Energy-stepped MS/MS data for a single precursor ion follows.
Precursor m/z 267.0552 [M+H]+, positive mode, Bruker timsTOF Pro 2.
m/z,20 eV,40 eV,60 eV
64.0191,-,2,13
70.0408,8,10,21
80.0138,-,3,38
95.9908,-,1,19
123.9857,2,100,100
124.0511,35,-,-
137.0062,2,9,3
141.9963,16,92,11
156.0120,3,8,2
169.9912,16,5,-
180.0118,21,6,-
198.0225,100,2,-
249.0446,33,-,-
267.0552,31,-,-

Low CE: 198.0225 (C8H8NO3S+) most intense. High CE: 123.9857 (C5H2NOS+) most intense.
{"formula": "C10H10N4O3S", "smiles": "O=C(CCn1cncn1)Nc1cc(C(=O)O)cs1"}
